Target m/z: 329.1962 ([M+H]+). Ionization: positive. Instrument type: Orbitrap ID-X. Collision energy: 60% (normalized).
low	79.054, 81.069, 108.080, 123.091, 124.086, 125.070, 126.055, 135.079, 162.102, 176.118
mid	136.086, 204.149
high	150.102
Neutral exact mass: 328.1899. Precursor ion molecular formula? C18H25N4O2+. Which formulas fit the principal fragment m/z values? 204.149 C12H18N3+, 176.118 C10H14N3+, 150.102 C8H12N3+, 136.086 C7H10N3+. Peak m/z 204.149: C12H18N3+. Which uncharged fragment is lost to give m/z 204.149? C6H7NO2. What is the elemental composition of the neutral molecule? C18H24N4O2. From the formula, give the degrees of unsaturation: 9. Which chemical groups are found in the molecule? methoxy, aniline nitrogen, pyridine, piperidine, pyrimidine. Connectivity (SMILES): CCc1cnc(N2CCCC(COc3cccc(OC)n3)C2)nc1. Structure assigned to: 5-ethyl-2-(3-{[(6-methoxypyridin-2-yl)oxy]methyl}piperidin-1-yl)pyrimidine.
